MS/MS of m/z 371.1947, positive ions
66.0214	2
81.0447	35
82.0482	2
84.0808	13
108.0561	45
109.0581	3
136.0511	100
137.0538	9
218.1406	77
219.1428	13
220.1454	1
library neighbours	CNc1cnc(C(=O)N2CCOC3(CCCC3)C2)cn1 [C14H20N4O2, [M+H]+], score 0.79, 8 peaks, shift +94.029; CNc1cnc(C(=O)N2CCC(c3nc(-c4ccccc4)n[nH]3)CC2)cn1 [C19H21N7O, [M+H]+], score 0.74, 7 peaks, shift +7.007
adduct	[M+H]+
formula	C17H22N8O2
precursor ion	C17H23N8O2+
groups	amide
smiles	CNc1cnc(C(=O)NC2CCCC2NC(=O)c2cnc(NC)cn2)cn1
instrument	Bruker timsTOF Pro 2
collision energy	40 eV
ccs	193.7
